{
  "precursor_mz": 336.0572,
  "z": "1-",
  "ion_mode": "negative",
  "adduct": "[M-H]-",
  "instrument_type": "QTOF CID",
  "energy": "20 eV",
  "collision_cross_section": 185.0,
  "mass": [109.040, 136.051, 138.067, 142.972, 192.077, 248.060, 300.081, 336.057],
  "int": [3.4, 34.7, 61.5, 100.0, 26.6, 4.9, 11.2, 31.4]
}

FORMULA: C15H16ClN3O2S
SMILES: Cc1cc(=O)[nH]c(CNC(=O)C(C)Sc2ccccc2Cl)n1
